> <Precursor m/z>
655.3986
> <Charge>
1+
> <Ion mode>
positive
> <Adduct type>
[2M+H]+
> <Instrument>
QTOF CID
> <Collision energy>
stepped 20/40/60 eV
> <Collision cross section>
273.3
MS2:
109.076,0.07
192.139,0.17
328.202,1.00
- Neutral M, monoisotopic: 327.1947
- Which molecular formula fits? C19H25N3O2
- MS2 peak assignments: 328.202 C19H26N3O2+; 192.139 C12H18NO+; 109.076 C6H9N2+
- Calc. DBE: 9
- Structure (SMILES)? COc1cccc(C2CCN(C(=O)Cc3c(C)n[nH]c3C)CC2)c1
